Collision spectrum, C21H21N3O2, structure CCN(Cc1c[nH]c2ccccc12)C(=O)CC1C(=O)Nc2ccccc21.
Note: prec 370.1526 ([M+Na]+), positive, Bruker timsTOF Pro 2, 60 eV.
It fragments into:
77.0384 (32), 101.0385 (5), 103.0545 (8), 128.0519 (9), 130.0656 (100), 162.1214 (2)
CCS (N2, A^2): 184.8
